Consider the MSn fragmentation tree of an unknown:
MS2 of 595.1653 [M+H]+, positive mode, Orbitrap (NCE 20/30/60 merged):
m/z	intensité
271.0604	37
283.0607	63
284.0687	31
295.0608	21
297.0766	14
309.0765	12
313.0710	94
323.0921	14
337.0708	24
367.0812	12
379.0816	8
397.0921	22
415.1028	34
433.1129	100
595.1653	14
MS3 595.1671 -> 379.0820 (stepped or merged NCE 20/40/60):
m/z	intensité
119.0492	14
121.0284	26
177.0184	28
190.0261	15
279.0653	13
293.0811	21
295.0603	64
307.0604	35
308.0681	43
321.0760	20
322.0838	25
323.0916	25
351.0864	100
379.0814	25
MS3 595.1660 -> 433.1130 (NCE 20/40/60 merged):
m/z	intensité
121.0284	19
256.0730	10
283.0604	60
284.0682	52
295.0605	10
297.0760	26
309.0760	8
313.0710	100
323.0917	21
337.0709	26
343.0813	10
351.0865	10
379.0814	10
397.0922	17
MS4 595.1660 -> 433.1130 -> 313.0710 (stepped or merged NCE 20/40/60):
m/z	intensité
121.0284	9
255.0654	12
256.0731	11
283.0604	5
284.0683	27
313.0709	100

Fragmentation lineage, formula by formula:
C27H31O15+ -(C6H16O8)-> C21H15O7+
C27H31O15+ -(C6H10O5)-> C21H21O10+ -(C4H8O4)-> C17H13O6+
Based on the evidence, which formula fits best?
C27H30O15
Biosynthetic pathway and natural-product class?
Shikimates and Phenylpropanoids > Flavonoids
Identify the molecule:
Vicenin 2
Molecular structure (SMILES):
c12oc(-c3ccc(O)cc3)cc(=O)c1c(O)c(C1OC(CO)C(O)C(O)C1O)c(O)c2C1OC(CO)C(O)C(O)C1O
Which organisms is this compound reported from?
Passiflora incarnata, Citrus reticulata and others
